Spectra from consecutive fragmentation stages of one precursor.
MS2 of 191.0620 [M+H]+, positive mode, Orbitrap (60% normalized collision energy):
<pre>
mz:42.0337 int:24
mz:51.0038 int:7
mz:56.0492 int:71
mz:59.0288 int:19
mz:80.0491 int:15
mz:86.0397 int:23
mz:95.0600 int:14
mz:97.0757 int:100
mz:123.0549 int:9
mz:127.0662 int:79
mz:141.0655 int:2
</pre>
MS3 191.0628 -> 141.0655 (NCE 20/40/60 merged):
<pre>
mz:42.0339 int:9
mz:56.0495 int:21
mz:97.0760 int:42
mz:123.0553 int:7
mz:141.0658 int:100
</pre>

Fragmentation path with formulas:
C7H9F2N2O2+ -(CF2)-> C6H9N2O2+
{"formula": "C7H8F2N2O2", "smiles": "Cc1nn(C)c(C(F)F)c1C(=O)O"}
